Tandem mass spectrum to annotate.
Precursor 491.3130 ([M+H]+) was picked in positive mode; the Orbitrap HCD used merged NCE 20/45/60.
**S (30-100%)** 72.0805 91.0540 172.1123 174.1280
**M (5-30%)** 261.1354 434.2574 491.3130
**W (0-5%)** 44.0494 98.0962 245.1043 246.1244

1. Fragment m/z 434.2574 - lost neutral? C3H7N
2. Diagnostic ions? 91.0540 = benzyl/tropylium
3. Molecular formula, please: C28H38N6O2
4. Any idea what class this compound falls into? Piperidines / Benzylpiperidines
5. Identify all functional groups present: methoxy; tertiary amine; aniline nitrogen; benzene ring; piperidine; pyrimidine
6. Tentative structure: COc1cc2nc(N3CCCN(C)CC3)nc(NC3CCN(Cc4ccccc4)CC3)c2cc1OC
